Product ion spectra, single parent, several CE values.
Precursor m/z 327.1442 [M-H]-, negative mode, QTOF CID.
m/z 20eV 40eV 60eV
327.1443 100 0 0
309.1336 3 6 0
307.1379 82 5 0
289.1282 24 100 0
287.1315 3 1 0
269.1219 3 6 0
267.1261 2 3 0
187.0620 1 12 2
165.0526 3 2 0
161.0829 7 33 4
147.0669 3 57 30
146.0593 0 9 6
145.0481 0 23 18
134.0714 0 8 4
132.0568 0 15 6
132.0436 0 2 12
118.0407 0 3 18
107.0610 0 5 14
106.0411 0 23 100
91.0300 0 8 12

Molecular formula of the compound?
C15H19F3N4O
Structure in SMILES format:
Cc1cc2c(NCC3(O)CCCC(C(F)(F)F)C3)nccn2n1
Compound:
1-[({2-methylpyrazolo[1,5-a]pyrazin-4-yl}amino)methyl]-3-(trifluoromethyl)cyclohexan-1-ol
